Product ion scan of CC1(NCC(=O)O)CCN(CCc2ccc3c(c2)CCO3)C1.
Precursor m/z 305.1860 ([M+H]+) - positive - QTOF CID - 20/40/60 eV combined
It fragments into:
STRONG [>30%]: 147.0809 [C10H11O+]; 305.1862 [C17H25N2O3+] | MEDIUM [5-30%]: 91.0544 [C7H7+]; 107.0492 [C7H7O+]; 119.0858 [C9H11+]; 127.0546 [C10H7+]; 128.0620 [C10H8+]; 132.0576 [C9H8O+]; 230.1546 [C15H20NO+] | WEAK [<5%]: 77.0383 [C6H5+]; 79.0538 [C6H7+]; 103.0541 [C8H7+]; 104.0621 [C8H8+]; 117.0702 [C9H9+]; 129.0699 [C10H9+]; 131.0489 [C9H7O+]
Ion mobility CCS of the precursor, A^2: 170.7
